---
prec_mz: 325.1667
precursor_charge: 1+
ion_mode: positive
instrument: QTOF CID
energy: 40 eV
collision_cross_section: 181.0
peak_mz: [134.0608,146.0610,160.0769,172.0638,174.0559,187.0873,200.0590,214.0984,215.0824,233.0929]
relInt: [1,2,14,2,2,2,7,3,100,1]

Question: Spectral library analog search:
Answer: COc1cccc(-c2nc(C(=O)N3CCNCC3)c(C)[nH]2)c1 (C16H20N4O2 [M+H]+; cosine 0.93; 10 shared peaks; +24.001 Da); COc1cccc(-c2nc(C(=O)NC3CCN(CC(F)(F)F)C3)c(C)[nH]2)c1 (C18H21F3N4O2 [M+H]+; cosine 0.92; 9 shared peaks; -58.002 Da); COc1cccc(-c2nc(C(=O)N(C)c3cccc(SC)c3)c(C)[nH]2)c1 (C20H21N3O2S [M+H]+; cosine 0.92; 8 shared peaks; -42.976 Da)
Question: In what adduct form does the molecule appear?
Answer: [M+H]+
Question: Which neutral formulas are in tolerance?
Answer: C13H23F3N4S (-0.4 ppm), C18H20N4O2 (+2.5 ppm), C16H30Cl2O2 (-8.8 ppm); 34 CHNOPSFCl formulas within 10 ppm
Question: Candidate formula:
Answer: C18H20N4O2
Question: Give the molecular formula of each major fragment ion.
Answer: 215.0824 C12H11N2O2+, 200.0590 C11H8N2O2+
Question: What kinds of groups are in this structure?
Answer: amide, methoxy, nitrile, benzene ring, imidazole
Question: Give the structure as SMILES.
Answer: COc1cccc(-c2nc(C(=O)NC3CCC(C#N)C3)c(C)[nH]2)c1
